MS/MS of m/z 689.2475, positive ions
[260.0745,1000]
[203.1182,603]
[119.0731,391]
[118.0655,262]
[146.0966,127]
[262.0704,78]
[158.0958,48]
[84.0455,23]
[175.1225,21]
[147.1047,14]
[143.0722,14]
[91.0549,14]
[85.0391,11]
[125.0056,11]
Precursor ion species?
[2M+H]+
So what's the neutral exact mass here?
344.1195
Which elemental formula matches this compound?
C18H20N2O3S
Fragment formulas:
260.0745 C14H14NO2S+; 203.1182 C12H15N2O+; 119.0731 C8H9N+; 118.0655 C8H8N+
Inferred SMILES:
C1CC1NC(=O)CNc1cccc(CS(=O)(=O)c2ccccc2)c1
Instrument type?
Bruker timsTOF Pro 2
Energy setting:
60 eV
CCS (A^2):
259.5
